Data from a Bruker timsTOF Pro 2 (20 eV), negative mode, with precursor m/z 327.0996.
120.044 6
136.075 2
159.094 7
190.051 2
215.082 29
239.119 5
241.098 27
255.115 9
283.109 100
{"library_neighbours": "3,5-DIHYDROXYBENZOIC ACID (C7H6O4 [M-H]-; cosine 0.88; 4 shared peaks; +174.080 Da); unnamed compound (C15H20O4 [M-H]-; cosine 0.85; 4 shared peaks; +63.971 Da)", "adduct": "[M-H]-", "candidate_formulas": "C17H16N2O5 (+2.9 ppm), C9H18ClF5N4O (-6.3 ppm), C10H18F6N2OS (+7.5 ppm); 66 CHNOPSFCl formulas within 10 ppm", "formula": "C17H16N2O5", "groups": "carboxylic acid; amide; lactam; benzene ring; furan", "smiles": "o1c(C(=O)O)ccc1C(=O)NC1CC(C)N(c2ccccc2)C1=O"}
